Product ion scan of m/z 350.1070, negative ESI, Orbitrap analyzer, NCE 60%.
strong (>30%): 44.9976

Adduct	[M+HCOO]-
Neutral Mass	305.1086
Candidate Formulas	C10H18F3NO6 (+0.6 ppm), C16H19NO3S (+0.8 ppm), C16H17ClFN3 (-2.3 ppm), C10H22Cl2FN3O2 (+4.9 ppm); 18 CHNOPSFCl formulas within 5 ppm
Formula	C16H19NO3S
Rdbe	8
Smiles	Cc1cc(C(=O)NCC2(O)CCCc3sccc32)c(C)o1
